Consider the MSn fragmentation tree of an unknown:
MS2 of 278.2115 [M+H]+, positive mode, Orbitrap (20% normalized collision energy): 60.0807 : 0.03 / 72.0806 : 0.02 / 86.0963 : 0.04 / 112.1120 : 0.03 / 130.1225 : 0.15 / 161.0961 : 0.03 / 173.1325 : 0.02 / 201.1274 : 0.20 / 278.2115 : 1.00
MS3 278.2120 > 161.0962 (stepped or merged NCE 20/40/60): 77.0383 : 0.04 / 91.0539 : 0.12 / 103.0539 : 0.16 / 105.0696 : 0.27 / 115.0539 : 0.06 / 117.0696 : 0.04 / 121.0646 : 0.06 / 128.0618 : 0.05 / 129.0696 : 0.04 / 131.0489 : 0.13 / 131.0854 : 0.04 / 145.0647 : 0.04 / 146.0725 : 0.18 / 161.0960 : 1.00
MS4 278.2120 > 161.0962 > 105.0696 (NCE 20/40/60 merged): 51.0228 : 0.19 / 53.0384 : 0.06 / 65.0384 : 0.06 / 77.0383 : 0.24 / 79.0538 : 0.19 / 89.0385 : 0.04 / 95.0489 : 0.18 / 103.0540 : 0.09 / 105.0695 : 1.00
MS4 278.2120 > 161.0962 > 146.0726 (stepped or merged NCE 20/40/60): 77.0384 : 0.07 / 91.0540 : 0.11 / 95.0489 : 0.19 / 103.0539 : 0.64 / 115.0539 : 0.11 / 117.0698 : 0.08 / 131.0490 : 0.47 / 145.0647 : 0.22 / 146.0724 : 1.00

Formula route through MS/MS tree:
C17H28NO2+ -(C6H15NO)-> C11H13O+ -(C3H4O)-> C8H9+
C17H28NO2+ -(C6H15NO)-> C11H13O+ -(CH3)-> C10H10O+
1. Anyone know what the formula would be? C17H27NO2
2. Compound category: Indanes
3. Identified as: Zenidolol
4. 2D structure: Cc1ccc(OCC(O)C(C)NC(C)C)c2c1CCC2
